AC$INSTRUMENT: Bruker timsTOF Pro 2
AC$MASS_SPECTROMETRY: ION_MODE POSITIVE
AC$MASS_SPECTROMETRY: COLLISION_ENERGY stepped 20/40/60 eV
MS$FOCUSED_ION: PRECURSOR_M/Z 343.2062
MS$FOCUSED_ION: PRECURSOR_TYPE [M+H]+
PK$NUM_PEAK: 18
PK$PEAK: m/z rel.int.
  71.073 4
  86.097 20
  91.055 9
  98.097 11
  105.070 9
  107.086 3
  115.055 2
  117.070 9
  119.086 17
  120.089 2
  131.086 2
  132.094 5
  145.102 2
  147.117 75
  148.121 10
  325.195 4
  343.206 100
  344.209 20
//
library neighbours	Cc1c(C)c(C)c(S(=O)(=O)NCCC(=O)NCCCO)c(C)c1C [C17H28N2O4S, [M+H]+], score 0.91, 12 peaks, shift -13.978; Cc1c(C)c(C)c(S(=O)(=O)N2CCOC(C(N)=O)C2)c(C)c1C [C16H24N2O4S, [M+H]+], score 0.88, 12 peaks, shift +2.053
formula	C17H30N2O3S
fragments	147.117 C11H15+; 98.097 C6H12N+; 86.097 C5H12N+
smiles	Cc1c(C)c(C)c(S(=O)(=O)NCC(C)(O)CN(C)C)c(C)c1C
